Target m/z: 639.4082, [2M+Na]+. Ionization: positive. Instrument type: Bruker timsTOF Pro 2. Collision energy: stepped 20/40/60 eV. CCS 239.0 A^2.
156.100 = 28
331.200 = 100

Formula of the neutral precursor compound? C17H28N2O3
Key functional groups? alcohol, urea, benzene ring
Structure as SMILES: Cc1cc(C)c(CNC(=O)N(CC(C)O)C(C)CO)c(C)c1
Any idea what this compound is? 3-(1-hydroxypropan-2-yl)-3-(2-hydroxypropyl)-1-[(2,4,6-trimethylphenyl)methyl]urea
